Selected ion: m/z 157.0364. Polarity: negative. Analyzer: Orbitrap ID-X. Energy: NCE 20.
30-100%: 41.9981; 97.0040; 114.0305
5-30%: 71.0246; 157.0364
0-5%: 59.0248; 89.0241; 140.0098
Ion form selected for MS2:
[M-H]-
neutral_monoisotopic_mass:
158.0440
Give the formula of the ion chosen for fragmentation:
C4H5N4O3-
Annotate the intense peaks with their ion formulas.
114.0305 C3H4N3O2-, 97.0040 C3HN2O2-, 41.9981 CNO-
Looking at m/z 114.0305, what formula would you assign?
C3H4N3O2-
Which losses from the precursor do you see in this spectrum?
CHNO (isocyanic acid) to 114.0305
Identify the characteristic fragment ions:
41.9981 = cyanate
Predicted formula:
C4H6N4O3
Unsaturation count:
4
Which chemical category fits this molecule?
Organoheterocyclic compounds > Azoles > Imidazoles
Natural-product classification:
Alkaloids; Pseudoalkaloids; Purine alkaloids
Functional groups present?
imide; urea
Structure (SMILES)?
O=C1NC(=O)C(NC(N)=O)N1
So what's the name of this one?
allantoin
